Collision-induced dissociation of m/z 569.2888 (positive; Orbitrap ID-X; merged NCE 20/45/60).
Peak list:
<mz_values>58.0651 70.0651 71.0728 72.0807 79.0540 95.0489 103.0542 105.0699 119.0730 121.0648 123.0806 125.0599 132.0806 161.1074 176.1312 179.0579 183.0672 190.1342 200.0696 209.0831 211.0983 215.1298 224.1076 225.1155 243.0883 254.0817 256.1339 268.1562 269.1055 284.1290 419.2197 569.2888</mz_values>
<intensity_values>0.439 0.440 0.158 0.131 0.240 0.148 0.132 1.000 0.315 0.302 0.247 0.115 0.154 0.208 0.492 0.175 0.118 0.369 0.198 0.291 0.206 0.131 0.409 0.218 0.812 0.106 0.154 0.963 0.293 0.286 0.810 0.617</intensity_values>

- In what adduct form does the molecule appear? [M+H]+
- Formula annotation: C32H36N6O4
- Predicted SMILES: COc1ccc(N(C(=O)Oc2c(C)cccc2C)c2ccnc(Nc3ccc(N4CCN(C)CC4)cc3)n2)c(OC)c1
- Record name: WH-4-023
